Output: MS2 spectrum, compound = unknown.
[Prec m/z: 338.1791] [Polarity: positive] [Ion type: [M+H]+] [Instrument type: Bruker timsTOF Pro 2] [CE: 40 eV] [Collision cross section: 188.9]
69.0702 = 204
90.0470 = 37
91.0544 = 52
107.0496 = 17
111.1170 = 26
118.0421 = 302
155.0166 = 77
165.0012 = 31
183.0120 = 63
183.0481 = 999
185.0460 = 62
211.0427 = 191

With [M+H]+ as the ion type, we get M = 338.1791 - 1.0073 = 337.1718.
Of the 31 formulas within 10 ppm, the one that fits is C18H27NO3S (+2.0 ppm, RDBE 6).
Consistent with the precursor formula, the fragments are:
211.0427 C10H11O3S+, loss of C8H17N
183.0481 C9H11O2S+, loss of C9H17NO
155.0166 C7H7O2S+, loss of C11H21NO
118.0421 C8H6O+, loss of C10H22NO2S
69.0702 C5H9+, loss of C13H19NO3S
Which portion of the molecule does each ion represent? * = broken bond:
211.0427 *C(=O)Cc1cccc(S(=O)(=O)CC)c1
183.0481 *Cc1cccc(S(=O)(=O)CC)c1
118.0421 *C(=O)Cc1cccc(*)c1
69.0702 *C(C)CC(*)C
Verdict: c1c(CC(=O)NC2CC(C)CC(C)C2)cccc1S(=O)(=O)CC (formula C18H27NO3S).
